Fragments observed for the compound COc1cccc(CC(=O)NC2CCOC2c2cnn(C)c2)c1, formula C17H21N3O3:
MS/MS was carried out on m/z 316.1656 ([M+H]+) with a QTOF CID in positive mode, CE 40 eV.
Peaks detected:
ms2 = [(83.060, 50), (86.060, 191), (91.055, 122), (94.066, 44), (95.061, 153), (97.076, 52), (109.076, 189), (121.065, 999), (123.056, 71), (123.092, 135), (133.077, 159), (135.079, 44), (138.103, 337), (150.103, 411), (151.087, 116), (168.114, 392)]
CCS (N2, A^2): 173.0
